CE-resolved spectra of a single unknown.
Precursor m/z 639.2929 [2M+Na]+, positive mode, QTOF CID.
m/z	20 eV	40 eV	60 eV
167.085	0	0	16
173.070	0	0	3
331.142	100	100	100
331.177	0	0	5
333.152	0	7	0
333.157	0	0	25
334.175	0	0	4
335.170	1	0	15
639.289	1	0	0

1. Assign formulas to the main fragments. 331.142 C19H20N2NaO2+; 167.085 C13H11+
2. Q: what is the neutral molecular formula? C19H20N2O2
3. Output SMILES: O=C1CCCC(C(=O)NC(c2ccccc2)c2ccccc2)N1
4. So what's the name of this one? (2R)-N-(diphenylmethyl)-6-oxopiperidine-2-carboxamide
